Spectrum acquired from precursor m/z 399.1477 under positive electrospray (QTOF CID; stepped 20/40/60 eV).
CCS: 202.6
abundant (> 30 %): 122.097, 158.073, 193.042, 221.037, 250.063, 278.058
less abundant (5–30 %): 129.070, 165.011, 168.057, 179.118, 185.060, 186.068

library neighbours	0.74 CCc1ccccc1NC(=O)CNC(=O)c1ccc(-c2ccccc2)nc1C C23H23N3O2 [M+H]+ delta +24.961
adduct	[M+H]+
candidate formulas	C12H26N6O5S2 (-0.5 ppm), C22H23ClN2O3 (+1.8 ppm), C21H20F2N4S (+6.9 ppm), C12H24Cl2F4N6 (+7.2 ppm); 149 CHNOPSFCl formulas within 10 ppm
formula	C22H23ClN2O3
rdbe	12
smiles	Cc1cccc(C)c1NC(=O)CNC(=O)C1CC12CCOc1ccc(Cl)cc12
